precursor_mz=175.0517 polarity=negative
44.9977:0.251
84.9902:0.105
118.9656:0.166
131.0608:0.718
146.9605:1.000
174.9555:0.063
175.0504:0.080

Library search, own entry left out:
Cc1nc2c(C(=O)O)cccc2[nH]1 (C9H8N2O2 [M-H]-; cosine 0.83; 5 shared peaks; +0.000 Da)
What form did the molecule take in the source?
[M-H]-
Elemental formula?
C9H8N2O2
Q: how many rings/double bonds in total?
7
MS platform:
Orbitrap ID-X
Which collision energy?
NCE 20
